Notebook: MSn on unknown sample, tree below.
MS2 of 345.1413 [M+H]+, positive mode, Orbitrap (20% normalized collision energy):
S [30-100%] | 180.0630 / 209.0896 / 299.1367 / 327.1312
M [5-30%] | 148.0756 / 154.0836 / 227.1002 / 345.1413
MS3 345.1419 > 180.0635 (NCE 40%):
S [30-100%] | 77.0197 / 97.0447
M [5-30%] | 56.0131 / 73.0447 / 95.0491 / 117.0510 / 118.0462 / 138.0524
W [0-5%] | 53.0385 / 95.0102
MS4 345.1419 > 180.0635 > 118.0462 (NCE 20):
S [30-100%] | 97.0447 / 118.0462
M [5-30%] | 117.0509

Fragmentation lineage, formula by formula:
C16H20F3N2O3+ -(C9H11NO2)-> C7H9F3NO+ -(C2H3FO)-> C5H6F2N+
1. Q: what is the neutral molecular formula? C16H19F3N2O3
2. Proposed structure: O=C(O)C(CNC(=O)N1CCC(C(F)(F)F)CC1)c1ccccc1
